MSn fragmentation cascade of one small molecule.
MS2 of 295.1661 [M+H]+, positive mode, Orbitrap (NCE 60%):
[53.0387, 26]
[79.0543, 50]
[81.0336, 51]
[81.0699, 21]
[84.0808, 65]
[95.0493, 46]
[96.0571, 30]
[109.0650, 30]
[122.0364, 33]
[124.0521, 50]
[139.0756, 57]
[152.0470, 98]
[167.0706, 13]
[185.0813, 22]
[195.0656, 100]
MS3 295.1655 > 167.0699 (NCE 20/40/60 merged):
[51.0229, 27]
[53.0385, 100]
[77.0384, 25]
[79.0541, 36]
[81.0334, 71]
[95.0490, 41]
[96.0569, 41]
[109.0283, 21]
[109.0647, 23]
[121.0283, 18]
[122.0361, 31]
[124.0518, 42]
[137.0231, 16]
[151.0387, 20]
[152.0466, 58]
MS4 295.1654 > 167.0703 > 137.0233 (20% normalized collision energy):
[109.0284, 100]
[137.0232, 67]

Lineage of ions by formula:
C15H23N2O4+ -(C6H12N2O)-> C9H11O3+ -(C2H6)-> C7H5O3+
Formula: C15H22N2O4
Smiles: COc1cc(C(=O)NC2CCCNC2)cc(OC)c1OC
Name: troxipide
